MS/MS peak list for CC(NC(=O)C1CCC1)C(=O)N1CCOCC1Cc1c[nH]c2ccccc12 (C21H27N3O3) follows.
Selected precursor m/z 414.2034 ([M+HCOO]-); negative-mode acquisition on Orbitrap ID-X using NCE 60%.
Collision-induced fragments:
         m/z       相対強度 %           帰属
--------------------------------------
     44.9978          100
     88.0400           69     C3H6NO2-
     98.0608           15      C5H8NO-
    113.0717           23     C5H9N2O-
    116.0502           70       C8H6N-
    124.0400           38     C6H6NO2-
    126.0921            4     C7H12NO-
    129.0666            4    C5H9N2O2-
    131.0822           18   C5H11N2O2-
    152.0713           11    C8H10NO2-
    154.0659           11      C11H8N-
    170.0820           76    C8H12NO3-
    172.0764            5    C11H10NO-
    195.1136           12  C10H15N2O2-
    213.1241            6  C10H17N2O3-
    215.1186           10   C13H15N2O-
